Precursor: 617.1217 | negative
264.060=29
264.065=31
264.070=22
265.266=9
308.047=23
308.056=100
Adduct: [2M-H]-
Formula: C12H14F3NO3S
Instrument: Bruker timsTOF Pro 2
Collision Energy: 20 eV
Ccs: 241.1
